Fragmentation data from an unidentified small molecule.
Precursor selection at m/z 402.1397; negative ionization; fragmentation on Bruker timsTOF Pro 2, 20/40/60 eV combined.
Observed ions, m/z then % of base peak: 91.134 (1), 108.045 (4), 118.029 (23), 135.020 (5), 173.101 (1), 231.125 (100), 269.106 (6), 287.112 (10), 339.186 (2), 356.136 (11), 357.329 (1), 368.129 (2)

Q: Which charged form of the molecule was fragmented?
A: [M+HCOO]-
Q: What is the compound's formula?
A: C15H18F3N5O2
Q: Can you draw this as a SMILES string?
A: O=C1CN(C(=O)C2CCN(c3cnccn3)CC2)CN1CC(F)(F)F
Q: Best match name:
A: 1-[1-(pyrazin-2-yl)piperidine-4-carbonyl]-3-(2,2,2-trifluoroethyl)imidazolidin-4-one
